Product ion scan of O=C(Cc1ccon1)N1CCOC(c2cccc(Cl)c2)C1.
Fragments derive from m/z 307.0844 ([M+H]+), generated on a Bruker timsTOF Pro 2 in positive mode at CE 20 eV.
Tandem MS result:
82.0298 31 C4H4NO+
110.0242 53 C5H4NO2+
145.0900 29 C10H11N+
153.0667 618 C7H9N2O2+
154.0547 236 C9H11Cl+
163.0316 24 C10H8Cl+
180.0585 419 C10H11ClN+
198.0687 963 C10H13ClNO+
224.0479 23 C11H11ClNO2+
289.0750 613 C15H14ClN2O2+
307.0853 999 C15H16ClN2O3+
Collision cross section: 170.7
